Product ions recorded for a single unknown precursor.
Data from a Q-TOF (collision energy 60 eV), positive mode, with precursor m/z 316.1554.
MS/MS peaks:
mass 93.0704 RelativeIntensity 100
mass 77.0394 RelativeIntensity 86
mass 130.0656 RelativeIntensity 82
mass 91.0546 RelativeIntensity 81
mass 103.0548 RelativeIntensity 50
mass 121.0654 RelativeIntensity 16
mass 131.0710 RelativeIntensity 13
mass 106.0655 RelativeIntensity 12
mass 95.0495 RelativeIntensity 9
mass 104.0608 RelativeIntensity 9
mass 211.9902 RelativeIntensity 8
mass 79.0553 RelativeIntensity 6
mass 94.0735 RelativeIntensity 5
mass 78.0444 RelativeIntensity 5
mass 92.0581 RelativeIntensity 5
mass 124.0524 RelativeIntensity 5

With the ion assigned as [M+H]+, the free molecule has mass 316.1554 - 1.0073 = 315.1481.
10 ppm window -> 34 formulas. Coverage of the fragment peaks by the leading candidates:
C18H21NO4 +3.4 ppm, 92%
C12H22N5O3P +6.7 ppm, 94%
C13H19F2N5O2 -8.1 ppm, 92%
C11H18FN7O3 +8.3 ppm, 94%
C14H23FN3O2P -9.7 ppm, 92%
Fragment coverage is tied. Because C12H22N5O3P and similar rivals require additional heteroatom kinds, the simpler C18H21NO4 is chosen (+3.4 ppm; RDBE 9).
Working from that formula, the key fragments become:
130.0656 C9H8N+, loss of C9H14O4
121.0654 C8H9O+, loss of C10H13NO3
106.0655 C7H8N+, loss of C11H14O4
103.0548 C8H7+, loss of C10H15NO4
95.0495 C6H7O+, loss of C12H15NO3
93.0704 C7H9+, loss of C11H13NO4
91.0546 C7H7+, loss of C11H15NO4; benzyl/tropylium
79.0553 C6H7+, loss of C12H15NO4
77.0394 C6H5+, loss of C12H17NO4; phenyl
Fragment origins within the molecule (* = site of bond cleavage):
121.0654 *C(=O)Cc1ccccc1*
103.0548 *Cc1ccccc1C*
95.0495 *C(*)c1ccc(C)o1
79.0553 *c1ccccc1*
These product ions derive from Cc1ccc(C2COCCN2Cc2ccccc2CC(=O)O)o1, molecular formula C18H21NO4.
